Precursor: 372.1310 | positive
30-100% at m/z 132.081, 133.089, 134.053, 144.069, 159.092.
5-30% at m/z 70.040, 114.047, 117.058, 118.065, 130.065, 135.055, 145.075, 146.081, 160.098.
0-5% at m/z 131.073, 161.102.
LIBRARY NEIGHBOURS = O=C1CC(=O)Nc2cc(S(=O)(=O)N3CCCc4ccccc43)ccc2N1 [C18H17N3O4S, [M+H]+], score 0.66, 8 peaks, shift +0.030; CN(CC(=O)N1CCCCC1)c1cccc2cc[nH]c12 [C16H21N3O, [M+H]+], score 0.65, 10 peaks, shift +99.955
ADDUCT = [M+H]+
FORMULA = C15H19F2N5O2S
SMILES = CS(=O)(=O)N1CCc2c(cccc2NCc2ncnn2CC(F)F)C1
INSTRUMENT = Bruker timsTOF Pro 2
COLLISION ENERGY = 60 eV
CCS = 172.9
